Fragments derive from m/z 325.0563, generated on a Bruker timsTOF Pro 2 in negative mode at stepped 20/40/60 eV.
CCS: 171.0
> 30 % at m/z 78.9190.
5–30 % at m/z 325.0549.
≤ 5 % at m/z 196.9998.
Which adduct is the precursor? [M-H]-. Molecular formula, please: C14H19BrN2O2. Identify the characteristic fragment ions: 78.9190 = bromide. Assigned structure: CC(C)(C(=O)NCCCC(N)=O)c1ccc(Br)cc1.
